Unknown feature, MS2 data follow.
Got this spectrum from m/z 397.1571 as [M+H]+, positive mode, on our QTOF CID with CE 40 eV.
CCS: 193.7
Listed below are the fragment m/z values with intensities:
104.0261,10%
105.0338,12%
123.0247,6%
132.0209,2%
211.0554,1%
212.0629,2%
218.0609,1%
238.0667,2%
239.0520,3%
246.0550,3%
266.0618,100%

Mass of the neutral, [M+H]+ basis: 397.1571 - 1.0073 = 396.1498 Da
Mass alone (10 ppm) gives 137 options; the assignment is C22H21FN2O4, error +3.3 ppm, RDBE 13.
Main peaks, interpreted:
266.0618 C16H9FNO2+, loss of C6H13NO2
105.0338 C7H5O+, loss of C15H17FN2O3; benzoyl
104.0261 C7H4O+, loss of C15H18FN2O3
Each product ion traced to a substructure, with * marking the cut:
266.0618 *C(=O)c1ccccc1-c1ncc(-c2ccccc2F)o1
105.0338 *C(=O)c1ccccc1*
104.0261 *C(=O)c1ccccc1*
Correct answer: CCN(CC)C(=O)COC(=O)c1ccccc1-c1ncc(-c2ccccc2F)o1 with formula C22H21FN2O4
Positional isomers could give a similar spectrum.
